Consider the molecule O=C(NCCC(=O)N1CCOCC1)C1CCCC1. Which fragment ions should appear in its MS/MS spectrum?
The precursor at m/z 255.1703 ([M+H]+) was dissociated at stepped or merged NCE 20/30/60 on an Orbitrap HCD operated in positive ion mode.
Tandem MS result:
mz,intensity
55.018,2
69.070,69
70.028,3
88.075,15
97.065,15
98.096,9
114.055,5
114.091,2
126.091,3
142.086,19
159.113,12
168.102,100
255.171,13
